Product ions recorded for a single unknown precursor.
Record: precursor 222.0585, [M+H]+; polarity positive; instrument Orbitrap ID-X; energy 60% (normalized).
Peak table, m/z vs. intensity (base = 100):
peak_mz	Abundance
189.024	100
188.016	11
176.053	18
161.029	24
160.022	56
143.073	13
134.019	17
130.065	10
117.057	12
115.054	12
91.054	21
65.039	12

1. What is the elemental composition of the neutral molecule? C11H11NO2S
2. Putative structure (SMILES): c1(-n2c(C)ccc2C)ccsc1C(=O)O
